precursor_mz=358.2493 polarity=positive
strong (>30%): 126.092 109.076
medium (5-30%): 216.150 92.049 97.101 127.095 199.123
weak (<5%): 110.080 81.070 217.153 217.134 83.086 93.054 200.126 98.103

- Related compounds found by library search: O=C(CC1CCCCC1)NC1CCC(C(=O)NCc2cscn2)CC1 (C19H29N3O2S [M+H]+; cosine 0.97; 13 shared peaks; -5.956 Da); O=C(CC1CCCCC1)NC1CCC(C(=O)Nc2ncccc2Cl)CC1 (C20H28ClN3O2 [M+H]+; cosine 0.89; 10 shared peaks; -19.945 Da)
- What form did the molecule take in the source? [M+H]+
- Formula: C21H31N3O2
- What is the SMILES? C1CCCCC1CC(=O)NC1CCC(C(=O)NCc2ccccn2)CC1
- Which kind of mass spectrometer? Bruker timsTOF Pro 2
- Collision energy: 40 eV
- Collision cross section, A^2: 190.1
